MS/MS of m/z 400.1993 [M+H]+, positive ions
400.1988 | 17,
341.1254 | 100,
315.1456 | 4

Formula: C20H25N5O4
Fragments: 341.1254 C17H17N4O4+; 315.1456 C16H19N4O3+
Smiles: Cc1cccc(C(=O)NCC2CCn3ncc(C(=O)NC(C)C)c3C2)c1[N+](=O)[O-]
Instrument: Bruker timsTOF Pro 2
Collision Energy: 20 eV
Ccs: 193.8
